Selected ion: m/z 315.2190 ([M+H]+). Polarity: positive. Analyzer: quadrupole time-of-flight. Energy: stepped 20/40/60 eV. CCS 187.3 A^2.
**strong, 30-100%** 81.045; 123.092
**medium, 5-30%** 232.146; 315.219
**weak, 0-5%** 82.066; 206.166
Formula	C18H26N4O
Smiles	Cc1cccc(OC2CCN(Cc3cnn(C(C)C)c3)CC2)n1
